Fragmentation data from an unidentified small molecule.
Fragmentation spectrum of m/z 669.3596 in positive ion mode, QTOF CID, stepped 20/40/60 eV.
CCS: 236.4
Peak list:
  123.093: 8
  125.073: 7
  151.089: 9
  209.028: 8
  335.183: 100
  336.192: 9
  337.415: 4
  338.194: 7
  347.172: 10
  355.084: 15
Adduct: [2M+H]+
Formula: C15H22N6O3
Smiles: COC1CC(c2ncn[nH]2)N(C(=O)COc2c(C)nn(C)c2C)C1
